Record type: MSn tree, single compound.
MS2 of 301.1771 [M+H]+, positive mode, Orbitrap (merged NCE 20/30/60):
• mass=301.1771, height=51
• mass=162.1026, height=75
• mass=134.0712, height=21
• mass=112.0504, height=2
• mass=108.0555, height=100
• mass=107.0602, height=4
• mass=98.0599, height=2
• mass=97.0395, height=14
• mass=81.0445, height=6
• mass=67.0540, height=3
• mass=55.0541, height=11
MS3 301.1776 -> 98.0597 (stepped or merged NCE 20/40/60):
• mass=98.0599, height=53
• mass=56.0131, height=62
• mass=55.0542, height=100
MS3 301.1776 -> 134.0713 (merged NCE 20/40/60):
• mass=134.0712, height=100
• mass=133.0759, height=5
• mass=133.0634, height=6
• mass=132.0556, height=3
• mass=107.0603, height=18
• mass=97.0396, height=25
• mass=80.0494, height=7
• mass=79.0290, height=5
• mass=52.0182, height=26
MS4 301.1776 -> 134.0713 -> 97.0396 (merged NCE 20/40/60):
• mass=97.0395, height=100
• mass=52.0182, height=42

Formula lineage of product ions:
C15H21N6O+ -(C8H13N3O)-> C7H8N3+
{"formula": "C15H20N6O", "smiles": "CCOc1cc(NC2CCN(c3cnccn3)CC2)ncn1"}
